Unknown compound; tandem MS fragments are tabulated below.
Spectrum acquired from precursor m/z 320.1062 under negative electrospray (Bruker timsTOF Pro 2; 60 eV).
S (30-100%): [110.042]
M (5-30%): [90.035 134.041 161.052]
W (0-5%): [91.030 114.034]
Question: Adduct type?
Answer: [M-H]-
Question: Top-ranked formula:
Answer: C15H16FN3O4
Question: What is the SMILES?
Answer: COCC(C)(NC(=O)c1ccn(-c2cccc(F)c2)n1)C(=O)O
